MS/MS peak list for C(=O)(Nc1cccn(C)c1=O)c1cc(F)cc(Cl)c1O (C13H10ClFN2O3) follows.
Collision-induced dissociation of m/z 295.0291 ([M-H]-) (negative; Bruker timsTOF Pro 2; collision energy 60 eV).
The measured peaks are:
dominant (30-100%):
108.032; 89.003
intermediate (5-30%):
169.982; 123.056; 122.964; 109.009
minor (0-5%):
235.006
Collision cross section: 174.7
